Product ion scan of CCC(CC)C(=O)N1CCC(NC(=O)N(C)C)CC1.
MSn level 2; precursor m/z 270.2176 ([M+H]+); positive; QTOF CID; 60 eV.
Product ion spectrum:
<peaks>
72.045(0.40)
82.066(0.17)
84.082(1.00)
89.072(0.06)
97.075(0.05)
99.056(0.06)
127.087(0.38)
</peaks>
